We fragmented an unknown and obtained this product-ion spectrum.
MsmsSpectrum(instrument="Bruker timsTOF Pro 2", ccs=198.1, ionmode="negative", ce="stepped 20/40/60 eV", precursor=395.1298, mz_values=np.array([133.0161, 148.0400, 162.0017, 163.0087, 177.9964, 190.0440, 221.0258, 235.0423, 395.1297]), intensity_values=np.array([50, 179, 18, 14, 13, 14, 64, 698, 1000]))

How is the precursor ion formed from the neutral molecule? [M-H]-. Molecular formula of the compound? C19H20N6O2S. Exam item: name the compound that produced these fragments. 3-(2,4-dimethoxyphenyl)-5-[({5,7-dimethylimidazo[1,2-a]pyrimidin-2-yl}methyl)sulfanyl]-4H-1,2,4-triazole. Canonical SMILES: COc1ccc(-c2nnc(SCc3cn4c(C)cc(C)nc4n3)[nH]2)c(OC)c1.
